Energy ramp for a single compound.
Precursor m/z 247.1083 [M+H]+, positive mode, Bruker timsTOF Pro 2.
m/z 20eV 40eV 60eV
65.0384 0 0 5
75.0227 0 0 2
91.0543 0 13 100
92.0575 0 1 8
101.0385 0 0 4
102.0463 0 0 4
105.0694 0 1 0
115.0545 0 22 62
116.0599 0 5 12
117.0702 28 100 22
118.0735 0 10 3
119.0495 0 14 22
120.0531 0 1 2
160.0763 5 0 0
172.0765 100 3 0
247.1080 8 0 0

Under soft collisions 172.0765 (C11H10NO+) leads; under hard collisions 91.0543 (C7H7+) leads.
Formula: C13H14N2O3
Smiles: Cc1ccc(-c2cnc(CNC(=O)CO)o2)cc1
Name: 2-hydroxy-N-{[5-(4-methylphenyl)-1,3-oxazol-2-yl]methyl}acetamide
